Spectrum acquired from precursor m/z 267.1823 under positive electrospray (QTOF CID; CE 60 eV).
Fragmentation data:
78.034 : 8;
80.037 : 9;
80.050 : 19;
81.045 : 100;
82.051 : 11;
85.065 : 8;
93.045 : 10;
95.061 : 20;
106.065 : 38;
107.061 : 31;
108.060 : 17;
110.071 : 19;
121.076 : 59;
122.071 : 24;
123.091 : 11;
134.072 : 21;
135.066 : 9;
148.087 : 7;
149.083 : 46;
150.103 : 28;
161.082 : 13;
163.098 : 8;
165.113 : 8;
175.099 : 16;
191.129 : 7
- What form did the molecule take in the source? [M+H]+
- Fragment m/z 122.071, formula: C6H8N3+
- Single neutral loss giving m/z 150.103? C5H11NO2
- Molecular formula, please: C13H22N4O2
- Count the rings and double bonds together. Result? 5
- Compound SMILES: COC1CC(N(C)c2cc(NCC(C)O)ncn2)C1
